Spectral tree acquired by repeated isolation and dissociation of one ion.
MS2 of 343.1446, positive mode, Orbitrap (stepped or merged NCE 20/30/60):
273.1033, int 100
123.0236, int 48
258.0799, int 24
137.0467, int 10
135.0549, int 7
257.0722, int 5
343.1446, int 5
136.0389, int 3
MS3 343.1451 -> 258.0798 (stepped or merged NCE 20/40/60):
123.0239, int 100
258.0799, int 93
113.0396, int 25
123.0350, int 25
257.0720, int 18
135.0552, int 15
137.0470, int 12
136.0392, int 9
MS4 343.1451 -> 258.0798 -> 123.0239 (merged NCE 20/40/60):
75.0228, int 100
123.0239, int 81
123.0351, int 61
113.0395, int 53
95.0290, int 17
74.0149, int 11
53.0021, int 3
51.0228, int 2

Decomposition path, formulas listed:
C19H20FN2O3+ -(C5H9O)-> C14H11FN2O2+ -(C7H7N2O)-> C7H4FO+
adduct	[M+H]+
formula	C19H19FN2O3
smiles	CN1C(=O)C(C)(C)COc2cc(NC(=O)c3cccc(F)c3)ccc21
